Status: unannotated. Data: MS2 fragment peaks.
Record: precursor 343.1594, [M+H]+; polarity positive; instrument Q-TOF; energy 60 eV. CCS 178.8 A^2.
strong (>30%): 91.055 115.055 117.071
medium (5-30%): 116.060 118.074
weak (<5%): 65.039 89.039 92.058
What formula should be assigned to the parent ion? C18H23N4OS+
Key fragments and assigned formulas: 117.071 C9H9+, 115.055 C9H7+, 91.055 C7H7+
From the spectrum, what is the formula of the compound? C18H22N4OS
Notes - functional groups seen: amide, benzene ring, piperidine
In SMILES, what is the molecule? Cc1nsc(NC2CCCN(C(=O)C3(c4ccccc4)CC3)C2)n1
Any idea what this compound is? N-(3-methyl-1,2,4-thiadiazol-5-yl)-1-(1-phenylcyclopropanecarbonyl)piperidin-3-amine
